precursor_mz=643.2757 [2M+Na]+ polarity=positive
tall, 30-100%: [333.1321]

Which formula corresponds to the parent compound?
C17H18N4O2
Fragment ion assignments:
333.1321 C17H18N4NaO2+
Which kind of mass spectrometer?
Bruker timsTOF Pro 2
Which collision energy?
40 eV
CCS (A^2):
246.0
